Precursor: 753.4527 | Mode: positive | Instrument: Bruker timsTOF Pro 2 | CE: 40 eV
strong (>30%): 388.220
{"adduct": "[2M+Na]+", "formula": "C19H31N3O4", "fragments": "388.220 C19H31N3NaO4+"}
